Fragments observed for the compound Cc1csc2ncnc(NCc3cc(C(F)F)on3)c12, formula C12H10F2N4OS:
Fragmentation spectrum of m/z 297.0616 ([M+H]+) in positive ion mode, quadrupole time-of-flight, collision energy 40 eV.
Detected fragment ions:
strong: [150.0250 [C7H6N2S+] 178.0439 [C8H8N3S+]]
medium: [149.0173 [C7H5N2S+] 166.0438 [C7H8N3S+]]
weak: [124.0219 132.0260 [C5H4F2NO+] 138.0253 165.0363]
